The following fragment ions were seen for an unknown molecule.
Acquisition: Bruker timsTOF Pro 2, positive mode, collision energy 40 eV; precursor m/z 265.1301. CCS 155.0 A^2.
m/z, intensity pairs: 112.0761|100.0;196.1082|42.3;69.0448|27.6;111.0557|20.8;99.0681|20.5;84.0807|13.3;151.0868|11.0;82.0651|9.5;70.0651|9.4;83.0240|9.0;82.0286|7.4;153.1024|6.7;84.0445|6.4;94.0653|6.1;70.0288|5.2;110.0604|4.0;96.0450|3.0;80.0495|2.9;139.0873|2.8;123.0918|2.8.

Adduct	[M+H]+
Precursor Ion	C12H17N4O3+
Formula	C12H16N4O3
Name	(2R,6R)-2-methyl-6-(3-methyl-1,2,4-oxadiazol-5-yl)-4-[(1,2-oxazol-3-yl)methyl]morpholine
Smiles	Cc1noc(C2CN(Cc3ccon3)CC(C)O2)n1
